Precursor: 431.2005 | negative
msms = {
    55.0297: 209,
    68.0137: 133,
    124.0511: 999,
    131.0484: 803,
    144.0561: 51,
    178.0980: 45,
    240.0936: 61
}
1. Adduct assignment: [M-H]-
2. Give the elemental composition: C24H25FN6O
3. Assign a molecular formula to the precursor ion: C24H24FN6O-
4. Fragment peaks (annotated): 240.0936 C14H11FN3-; 144.0561 C8H6N3-; 124.0511 C5H6N3O-
5. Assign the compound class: Benzimidazoles
6. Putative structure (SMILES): c1cc(=O)[nH]c(N(C)C2CCN(c3nc4ccccc4n3Cc3ccc(F)cc3)CC2)n1
7. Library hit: Mizolastine
8. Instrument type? Orbitrap ID-X
9. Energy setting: 60% (normalized)
